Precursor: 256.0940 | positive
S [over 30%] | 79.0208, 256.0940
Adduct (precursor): [M+Na]+. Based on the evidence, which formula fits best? C13H15NO3. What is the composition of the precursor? C13H15NNaO3+. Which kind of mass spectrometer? Orbitrap ID-X. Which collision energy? NCE 20%.
